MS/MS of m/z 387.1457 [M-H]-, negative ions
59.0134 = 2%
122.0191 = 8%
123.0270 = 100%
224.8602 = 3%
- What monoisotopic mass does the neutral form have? 388.1531
- Elemental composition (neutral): C22H28O2S2
- Assigned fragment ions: 123.0270 C7H7S-; 122.0191 C7H6S-
- How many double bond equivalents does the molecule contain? 9
- Give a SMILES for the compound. O=C(O)CCCCC(CCSCc1ccccc1)SCc1ccccc1
- Which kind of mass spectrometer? Orbitrap ID-X
- Which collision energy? 60% (normalized)
